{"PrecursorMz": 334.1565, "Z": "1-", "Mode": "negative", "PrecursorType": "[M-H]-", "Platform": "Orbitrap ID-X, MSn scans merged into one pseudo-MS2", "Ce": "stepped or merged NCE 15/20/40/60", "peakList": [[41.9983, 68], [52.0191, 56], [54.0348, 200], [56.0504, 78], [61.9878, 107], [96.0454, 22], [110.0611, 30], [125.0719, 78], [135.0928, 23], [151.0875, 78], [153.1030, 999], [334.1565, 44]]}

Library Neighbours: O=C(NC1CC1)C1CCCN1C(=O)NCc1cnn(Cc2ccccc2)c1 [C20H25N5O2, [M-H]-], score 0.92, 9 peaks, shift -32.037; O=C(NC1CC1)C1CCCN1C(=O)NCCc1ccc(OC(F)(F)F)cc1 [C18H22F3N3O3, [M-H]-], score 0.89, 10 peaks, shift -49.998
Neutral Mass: 335.1645
Formula: C17H22FN3O3
Smiles: c1(F)cc(CNC(=O)N2CCCC2C(=O)NC2CC2)ccc1OC
